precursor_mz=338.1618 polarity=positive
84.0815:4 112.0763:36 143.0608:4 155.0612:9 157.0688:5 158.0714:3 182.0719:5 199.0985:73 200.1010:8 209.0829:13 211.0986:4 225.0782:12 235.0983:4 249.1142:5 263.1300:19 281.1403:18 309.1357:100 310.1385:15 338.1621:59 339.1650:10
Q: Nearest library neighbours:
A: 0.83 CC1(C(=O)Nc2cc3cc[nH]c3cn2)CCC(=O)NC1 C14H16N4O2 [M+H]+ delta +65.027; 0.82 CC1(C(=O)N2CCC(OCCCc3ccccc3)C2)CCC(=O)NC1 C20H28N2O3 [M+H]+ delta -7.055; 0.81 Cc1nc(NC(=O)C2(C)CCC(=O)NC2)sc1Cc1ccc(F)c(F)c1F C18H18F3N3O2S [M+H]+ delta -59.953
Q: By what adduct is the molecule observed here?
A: [M+H]+
Q: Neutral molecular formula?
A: C18H19N5O2
Q: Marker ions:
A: 84.0815 = tetrahydropyridinium (piperidine type)
Q: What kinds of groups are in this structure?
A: amide, lactam, nitrile, benzene ring, pyrazole
Q: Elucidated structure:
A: Cc1cc(NC(=O)C2(C)CCC(=O)NC2)nn1-c1cccc(C#N)c1
Q: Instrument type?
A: Bruker timsTOF Pro 2
Q: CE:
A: stepped 20/40/60 eV
Q: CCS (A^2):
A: 191.4
